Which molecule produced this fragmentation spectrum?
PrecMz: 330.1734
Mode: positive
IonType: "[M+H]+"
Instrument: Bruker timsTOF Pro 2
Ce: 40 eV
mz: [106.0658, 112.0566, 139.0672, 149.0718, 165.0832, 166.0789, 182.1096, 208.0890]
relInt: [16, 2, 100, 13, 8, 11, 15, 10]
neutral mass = 329.1652
precursor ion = C17H21FN5O+
formula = C17H20FN5O
smiles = CC(NC(=O)N1CCN(c2ncccc2F)CC1)c1cccnc1
name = 4-(3-fluoropyridin-2-yl)-N-[1-(pyridin-3-yl)ethyl]piperazine-1-carboxamide
